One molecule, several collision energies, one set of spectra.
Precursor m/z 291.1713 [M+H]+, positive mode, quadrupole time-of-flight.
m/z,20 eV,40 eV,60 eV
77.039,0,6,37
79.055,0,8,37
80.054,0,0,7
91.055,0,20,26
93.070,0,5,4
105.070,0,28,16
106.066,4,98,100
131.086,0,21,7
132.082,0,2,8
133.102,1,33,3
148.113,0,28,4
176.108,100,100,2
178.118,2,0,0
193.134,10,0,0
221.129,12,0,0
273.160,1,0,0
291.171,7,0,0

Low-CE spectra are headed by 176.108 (C11H14NO+); high-CE spectra are headed by 106.066 (C7H8N+).
Question: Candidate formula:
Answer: C16H22N2O3
Question: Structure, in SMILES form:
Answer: CC(C)C(=O)Nc1cccc(CNC(=O)C2CCOC2)c1
